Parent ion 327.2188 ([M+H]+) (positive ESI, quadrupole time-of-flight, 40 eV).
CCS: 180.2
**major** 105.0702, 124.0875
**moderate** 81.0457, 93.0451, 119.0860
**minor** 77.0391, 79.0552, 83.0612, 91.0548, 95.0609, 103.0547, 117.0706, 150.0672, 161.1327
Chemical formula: C19H26N4O. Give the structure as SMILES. Cc1ccccc1C(NC(=O)N(C)Cc1cnccn1)C(C)(C)C.
